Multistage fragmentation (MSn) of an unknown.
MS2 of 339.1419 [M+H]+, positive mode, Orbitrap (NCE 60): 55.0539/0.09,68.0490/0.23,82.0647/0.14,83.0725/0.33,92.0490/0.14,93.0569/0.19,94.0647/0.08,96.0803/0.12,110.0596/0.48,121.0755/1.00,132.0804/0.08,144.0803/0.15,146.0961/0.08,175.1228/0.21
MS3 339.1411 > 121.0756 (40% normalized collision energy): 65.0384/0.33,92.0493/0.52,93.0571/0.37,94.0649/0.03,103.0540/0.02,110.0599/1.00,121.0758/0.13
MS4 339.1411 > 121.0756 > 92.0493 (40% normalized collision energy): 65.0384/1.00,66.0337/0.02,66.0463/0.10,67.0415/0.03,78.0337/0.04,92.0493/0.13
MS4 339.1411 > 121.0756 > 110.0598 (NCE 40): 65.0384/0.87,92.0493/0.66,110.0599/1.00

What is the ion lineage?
C16H18F3N4O+ -(C9H9F3N2O)-> C7H9N2+ -(CH3N)-> C6H6N+
Formula: C16H17F3N4O
Smiles: FC(F)(F)c1ccnc(OC2CCN(Cc3ccccn3)CC2)n1
